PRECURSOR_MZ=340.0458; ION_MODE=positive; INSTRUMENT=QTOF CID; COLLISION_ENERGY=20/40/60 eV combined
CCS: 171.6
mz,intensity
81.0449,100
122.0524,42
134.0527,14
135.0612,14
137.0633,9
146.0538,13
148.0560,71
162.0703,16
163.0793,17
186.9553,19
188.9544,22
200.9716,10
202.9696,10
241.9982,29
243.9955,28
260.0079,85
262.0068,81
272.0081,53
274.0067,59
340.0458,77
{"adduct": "[M+H]+", "formula": "C14H15BrFN3O", "precursor_ion": "C14H16BrFN3O+", "smiles": "c1(F)ccc(C2CN(Cc3ncc[nH]3)CCO2)cc1Br"}
